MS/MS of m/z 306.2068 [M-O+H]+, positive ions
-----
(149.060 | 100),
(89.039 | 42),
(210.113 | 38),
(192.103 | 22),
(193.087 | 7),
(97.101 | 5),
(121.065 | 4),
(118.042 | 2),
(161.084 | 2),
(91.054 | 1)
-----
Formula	C18H27NO4
Diagnostic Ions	121.065 = methoxybenzyl
Smiles	COc1ccc(CN(C(=O)C2CCOC2)C(C)(C)C)c(OC)c1
Name	N-tert-butyl-N-[(2,4-dimethoxyphenyl)methyl]oxolane-3-carboxamide
Instrument	Bruker timsTOF Pro 2
Collision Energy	20/40/60 eV combined
Ccs	180.7
